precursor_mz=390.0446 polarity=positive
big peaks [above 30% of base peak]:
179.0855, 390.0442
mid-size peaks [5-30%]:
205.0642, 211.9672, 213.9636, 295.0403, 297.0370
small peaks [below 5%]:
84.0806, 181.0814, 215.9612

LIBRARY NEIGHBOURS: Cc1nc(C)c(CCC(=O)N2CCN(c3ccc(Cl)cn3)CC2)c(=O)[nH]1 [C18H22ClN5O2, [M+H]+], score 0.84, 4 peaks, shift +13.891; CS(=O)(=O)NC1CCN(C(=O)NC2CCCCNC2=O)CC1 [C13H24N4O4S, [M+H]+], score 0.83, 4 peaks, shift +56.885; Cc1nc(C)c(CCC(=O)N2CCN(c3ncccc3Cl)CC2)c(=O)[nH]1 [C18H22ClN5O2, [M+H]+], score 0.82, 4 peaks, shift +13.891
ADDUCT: [M+H]+
CANDIDATE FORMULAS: C15H17Cl2N3O3S (+1.4 ppm), C10H7F3N9O3P (+3.0 ppm), C11H17Cl2N3O8 (-5.0 ppm), C15H9F5N3O2P (+5.3 ppm), C10H8F5N5O6 (-5.5 ppm); 192 CHNOPSFCl formulas within 10 ppm
FORMULA: C15H17Cl2N3O3S
DIAGNOSTIC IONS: 84.0806 = tetrahydropyridinium (piperidine type)
RDBE: 8
GROUPS: amide, sulfonamide, benzene ring, indole, piperidine, aryl chloride
SMILES: CS(=O)(=O)NC1CCN(C(=O)c2[nH]c3ccc(Cl)cc3c2Cl)CC1
INSTRUMENT: Bruker timsTOF Pro 2
COLLISION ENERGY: 20 eV
CCS: 184.6
